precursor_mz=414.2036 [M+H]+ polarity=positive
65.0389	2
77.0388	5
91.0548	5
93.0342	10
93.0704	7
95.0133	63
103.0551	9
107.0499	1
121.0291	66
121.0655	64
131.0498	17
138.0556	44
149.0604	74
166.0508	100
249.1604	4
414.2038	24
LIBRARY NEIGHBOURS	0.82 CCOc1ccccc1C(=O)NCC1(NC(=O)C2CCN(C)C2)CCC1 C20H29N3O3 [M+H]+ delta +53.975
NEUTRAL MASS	413.1951
FORMULA	C22H27N3O5
FRAGMENTS	166.0508 C8H8NO3+, 149.0604 C9H9O2+, 121.0655 C8H9O+, 121.0291 C7H5O2+, 95.0133 C5H3O2+
GROUPS	amide, benzene ring, piperidine, furan
NAME	N-[1-(2-ethoxybenzoyl)piperidin-4-yl]-2-[1-(furan-2-yl)-N-methylformamido]acetamide
SMILES	CCOc1ccccc1C(=O)N1CCC(NC(=O)CN(C)C(=O)c2ccco2)CC1
INSTRUMENT	Bruker timsTOF Pro 2
COLLISION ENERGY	20/40/60 eV combined
CCS	194.7
